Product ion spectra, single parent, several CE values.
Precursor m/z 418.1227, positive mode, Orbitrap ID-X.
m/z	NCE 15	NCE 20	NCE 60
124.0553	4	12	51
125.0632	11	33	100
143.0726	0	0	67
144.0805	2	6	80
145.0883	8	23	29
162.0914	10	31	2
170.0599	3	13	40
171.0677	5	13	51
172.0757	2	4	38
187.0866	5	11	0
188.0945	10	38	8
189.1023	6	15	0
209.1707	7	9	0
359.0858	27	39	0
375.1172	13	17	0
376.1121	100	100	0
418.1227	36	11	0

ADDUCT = [M+H]+
FRAGMENTS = 376.1121 C18H19FN3O3S+, 359.0858 C18H16FN2O3S+, 189.1023 C11H13N2O+, 188.0945 C11H12N2O+, 187.0866 C11H11N2O+, 172.0757 C11H10NO+, 170.0599 C11H8NO+, 145.0883 C10H11N+
FORMULA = C20H20FN3O4S
SMILES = CC(=O)Nc1onc(C)c1-c1ccc(C)c(S(=O)(=O)Nc2ccc(F)cc2C)c1
NAME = N-(4-{3-[(4-FLUORO-2-METHYLPHENYL)SULFAMOYL]-4-METHYLPHENYL}-3-METHYL-1,2-OXAZOL-5-YL)ACETAMIDE
